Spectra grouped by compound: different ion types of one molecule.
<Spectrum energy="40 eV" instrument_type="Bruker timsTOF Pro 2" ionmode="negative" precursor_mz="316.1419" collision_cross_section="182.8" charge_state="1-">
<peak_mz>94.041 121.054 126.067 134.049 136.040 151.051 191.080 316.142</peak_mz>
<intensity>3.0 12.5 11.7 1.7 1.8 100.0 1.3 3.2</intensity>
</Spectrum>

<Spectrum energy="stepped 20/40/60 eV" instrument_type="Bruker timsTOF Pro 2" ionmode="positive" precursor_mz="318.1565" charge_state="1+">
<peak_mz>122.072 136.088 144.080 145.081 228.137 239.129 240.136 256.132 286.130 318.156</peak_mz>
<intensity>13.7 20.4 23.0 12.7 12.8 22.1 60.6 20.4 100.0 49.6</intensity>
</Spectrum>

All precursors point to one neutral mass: 317.1492 from 316.1419 as [M-H]-; 317.1492 from 318.1565 as [M+H]+.
Question: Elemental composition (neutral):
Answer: C15H19N5O3
Question: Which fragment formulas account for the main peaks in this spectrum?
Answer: from the [M-H]- precursor, 151.051 C7H7N2O2-, 126.067 C5H8N3O-, 94.041 C4H4N3-
Question: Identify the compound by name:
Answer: 2-(methoxymethyl)-N-(3-methyl-4-nitrophenyl)-5H,6H,7H,8H-[1,2,4]triazolo[1,5-a]pyridin-6-amine
Question: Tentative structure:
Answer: COCc1nc2n(n1)CC(Nc1ccc([N+](=O)[O-])c(C)c1)CC2
